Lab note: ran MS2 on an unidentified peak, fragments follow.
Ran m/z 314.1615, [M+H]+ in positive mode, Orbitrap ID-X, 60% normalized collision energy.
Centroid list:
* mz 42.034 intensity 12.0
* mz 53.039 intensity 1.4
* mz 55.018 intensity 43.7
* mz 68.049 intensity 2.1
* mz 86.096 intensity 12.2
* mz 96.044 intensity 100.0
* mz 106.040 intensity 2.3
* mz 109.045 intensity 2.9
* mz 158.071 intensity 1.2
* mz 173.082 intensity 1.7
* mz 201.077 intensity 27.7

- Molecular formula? C16H19N5O2
- Report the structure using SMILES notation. Cc1nc(-c2ncccn2)[nH]c(=O)c1CC(=O)N1CCC(C)C1
